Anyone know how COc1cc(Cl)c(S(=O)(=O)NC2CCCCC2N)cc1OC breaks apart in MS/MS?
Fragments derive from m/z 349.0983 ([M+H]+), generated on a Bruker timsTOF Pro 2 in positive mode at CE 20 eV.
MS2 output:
81.0710 11 C6H9+
98.0970 43 C6H12N+
109.0069 3
171.0211 12 C8H8ClO2+
177.0702 8
187.0167 6
234.9836 25 C8H8ClO4S+
252.0097 29 C8H11ClNO4S+
332.0728 38 C14H19ClNO4S+
349.0992 100 C14H22ClN2O4S+
Ion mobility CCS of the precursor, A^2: 181.3
